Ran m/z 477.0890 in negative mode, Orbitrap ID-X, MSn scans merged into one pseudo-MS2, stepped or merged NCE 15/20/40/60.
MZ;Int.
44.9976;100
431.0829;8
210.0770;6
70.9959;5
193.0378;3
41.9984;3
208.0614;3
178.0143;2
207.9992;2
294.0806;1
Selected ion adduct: [M+HCOO]-
Give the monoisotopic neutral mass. 432.0911
Formula, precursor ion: C22H22ClN2O6S-
What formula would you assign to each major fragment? 431.0829 C21H20ClN2O4S-, 210.0770 C10H12NO4-
Peak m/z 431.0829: C21H20ClN2O4S-
Neutral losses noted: CH2O2 (formic acid from the adduct) to 431.0829
Diagnostic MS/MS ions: 41.9984 = cyanate
State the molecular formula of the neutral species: C21H21ClN2O4S
Rings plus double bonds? 12
Anyone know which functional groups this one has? amide, methoxy, benzene ring, thiazole, aryl chloride
Assigned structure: COc1cc(C(=O)NCCc2csc(-c3ccc(Cl)cc3)n2)cc(OC)c1OC
